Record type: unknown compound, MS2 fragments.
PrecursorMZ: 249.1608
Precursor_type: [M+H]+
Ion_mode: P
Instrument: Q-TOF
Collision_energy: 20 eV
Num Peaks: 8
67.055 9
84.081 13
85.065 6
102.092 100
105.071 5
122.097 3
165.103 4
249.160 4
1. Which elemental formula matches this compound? C14H20N2O2
2. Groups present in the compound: alcohol, urea, benzene ring
3. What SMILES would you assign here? O=C(NCCc1ccccc1)NC1(CO)CCC1
4. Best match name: 3-[1-(hydroxymethyl)cyclobutyl]-1-(2-phenylethyl)urea
